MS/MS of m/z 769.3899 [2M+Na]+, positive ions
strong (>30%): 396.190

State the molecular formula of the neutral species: C20H27N3O4
Instrument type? Bruker timsTOF Pro 2
Energy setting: 20 eV
CCS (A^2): 261.3
